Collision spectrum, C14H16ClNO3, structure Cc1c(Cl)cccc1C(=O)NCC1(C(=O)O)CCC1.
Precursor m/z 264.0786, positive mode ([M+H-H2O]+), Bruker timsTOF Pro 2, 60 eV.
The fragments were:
Intense [30-100%]: 125.0157,98.9997. Moderate [5-30%]: 89.0389,91.0556.
